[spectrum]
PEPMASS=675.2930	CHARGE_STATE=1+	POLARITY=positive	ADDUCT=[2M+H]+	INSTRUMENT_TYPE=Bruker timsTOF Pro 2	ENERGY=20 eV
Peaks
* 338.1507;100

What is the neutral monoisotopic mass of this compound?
337.1426
Composition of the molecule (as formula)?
C19H19N3O3
Major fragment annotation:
338.1507 C19H20N3O3+
